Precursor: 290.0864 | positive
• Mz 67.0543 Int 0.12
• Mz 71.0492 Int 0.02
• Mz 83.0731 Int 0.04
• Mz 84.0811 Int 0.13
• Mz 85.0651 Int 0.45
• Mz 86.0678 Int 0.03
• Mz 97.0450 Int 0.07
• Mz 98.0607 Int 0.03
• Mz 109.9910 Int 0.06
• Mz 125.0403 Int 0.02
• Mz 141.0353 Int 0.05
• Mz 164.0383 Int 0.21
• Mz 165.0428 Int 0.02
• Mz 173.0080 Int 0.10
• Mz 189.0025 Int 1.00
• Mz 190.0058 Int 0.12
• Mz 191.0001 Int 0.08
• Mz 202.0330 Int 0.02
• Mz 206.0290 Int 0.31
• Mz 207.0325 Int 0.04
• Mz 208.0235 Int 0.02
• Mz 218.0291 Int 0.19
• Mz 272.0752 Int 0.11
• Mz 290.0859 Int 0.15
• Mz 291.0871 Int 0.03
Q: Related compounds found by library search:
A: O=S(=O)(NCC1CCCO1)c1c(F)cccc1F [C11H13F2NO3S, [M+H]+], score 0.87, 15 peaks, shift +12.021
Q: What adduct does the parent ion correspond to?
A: [M+H]+
Q: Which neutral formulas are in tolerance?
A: C12H16FNO4S (+2.5 ppm), C13H17F2NS2 (+7.2 ppm), C12H17ClFN3S (-8.5 ppm); 34 CHNOPSFCl formulas within 10 ppm
Q: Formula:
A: C12H16FNO4S
Q: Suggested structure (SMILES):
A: O1CCCC1CNS(=O)(=O)c1cc(F)ccc1OC
Q: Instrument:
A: Bruker timsTOF Pro 2
Q: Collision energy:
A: 20 eV
Q: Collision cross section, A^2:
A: 157.9
